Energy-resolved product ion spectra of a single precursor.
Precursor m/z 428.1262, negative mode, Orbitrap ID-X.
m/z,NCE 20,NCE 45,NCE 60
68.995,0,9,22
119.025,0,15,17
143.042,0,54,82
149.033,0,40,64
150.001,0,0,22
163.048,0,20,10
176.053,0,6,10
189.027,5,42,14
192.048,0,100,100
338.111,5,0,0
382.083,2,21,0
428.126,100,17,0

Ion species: [M-H]-
Q: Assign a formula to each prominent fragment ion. 382.083 C17H15F3N3O2S-, 163.048 C6H6F3N2-, 149.033 C5H4F3N2-, 143.042 C6H5F2N2-, 119.025 C6H3N2O-, 68.995 CF3-
Which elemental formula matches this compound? C19H22F3N3O3S
Give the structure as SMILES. N(C(=O)Cn1nc(C(F)(F)F)cc1C)c1sc2c(c1C(=O)OCC)CCC(C)C2
